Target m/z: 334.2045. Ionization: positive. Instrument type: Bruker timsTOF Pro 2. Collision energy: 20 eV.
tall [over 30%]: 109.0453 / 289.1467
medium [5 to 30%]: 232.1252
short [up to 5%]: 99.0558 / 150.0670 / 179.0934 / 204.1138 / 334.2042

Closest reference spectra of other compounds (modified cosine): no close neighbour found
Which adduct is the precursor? [M+H]+
Possible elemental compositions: C19H28ClN3 (+0.1 ppm), C17H24FN5O (+2.2 ppm), C17H27N5S (-4.5 ppm); 18 CHNOPSFCl formulas within 10 ppm
So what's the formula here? C17H24FN5O
Key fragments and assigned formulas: 289.1467 C15H18FN4O+; 232.1252 C13H15FN3+; 109.0453 C7H6F+
Peaks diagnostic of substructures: 109.0453 = fluorobenzyl
Detected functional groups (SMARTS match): tertiary amine; urea; benzene ring; pyrazole; aryl fluoride
Structure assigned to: 3-[2-(dimethylamino)-2-(1-methyl-1H-pyrazol-4-yl)ethyl]-1-[(4-fluorophenyl)methyl]-1-methylurea
Deduced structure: C(CNC(=O)N(C)Cc1ccc(F)cc1)(c1cnn(C)c1)N(C)C
